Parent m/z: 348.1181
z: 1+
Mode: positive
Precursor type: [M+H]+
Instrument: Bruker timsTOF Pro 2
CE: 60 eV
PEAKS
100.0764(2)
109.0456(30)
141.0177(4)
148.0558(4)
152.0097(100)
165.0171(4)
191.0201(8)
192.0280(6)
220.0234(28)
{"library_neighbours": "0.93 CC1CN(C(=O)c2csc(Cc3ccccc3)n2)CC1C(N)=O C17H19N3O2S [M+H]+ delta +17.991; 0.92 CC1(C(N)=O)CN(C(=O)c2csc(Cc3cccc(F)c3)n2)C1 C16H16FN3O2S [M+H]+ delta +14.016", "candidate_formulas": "C17H18FN3O2S (+1.3 ppm), C11H23ClFN3O4S (+7.6 ppm), C14H20Cl2FN5 (+8.2 ppm), C13H19F5NO2P (+10.0 ppm); 80 CHNOPSFCl formulas within 10 ppm", "formula": "C17H18FN3O2S", "precursor_ion": "C17H19FN3O2S+", "fragments": "220.0234 C11H7FNOS+; 192.0280 C10H7FNS+; 191.0201 C10H6FNS+; 109.0456 C7H6F+", "diagnostic_ions": "109.0456 = fluorobenzyl", "smiles": "CCNC(=O)C1CN(C(=O)c2csc(Cc3cccc(F)c3)n2)C1"}
